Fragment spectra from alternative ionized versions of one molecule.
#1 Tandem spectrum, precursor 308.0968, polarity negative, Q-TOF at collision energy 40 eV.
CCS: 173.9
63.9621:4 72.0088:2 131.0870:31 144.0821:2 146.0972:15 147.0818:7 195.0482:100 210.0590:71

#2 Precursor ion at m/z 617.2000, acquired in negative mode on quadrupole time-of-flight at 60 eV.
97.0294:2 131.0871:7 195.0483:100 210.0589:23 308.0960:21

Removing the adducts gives 309.1041 from 308.0968 as [M-H]-, 309.1036 from 617.2000 as [2M-H]-.
What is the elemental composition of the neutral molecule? C15H19NO4S. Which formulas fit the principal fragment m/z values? from the [2M-H]- precursor, 308.0960 C15H18NO4S-, 210.0589 C10H12NO2S-, 195.0483 C10H11O2S-, 131.0871 C10H11-. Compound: 2-(5,6,7,8-tetrahydronaphthalene-2-sulfonamido)pent-4-enoic acid. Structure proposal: C=CCC(NS(=O)(=O)c1ccc2c(c1)CCCC2)C(=O)O.
